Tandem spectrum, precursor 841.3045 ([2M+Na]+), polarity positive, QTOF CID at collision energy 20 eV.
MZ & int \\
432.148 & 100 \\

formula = C21H23N5O2S
rdbe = 13
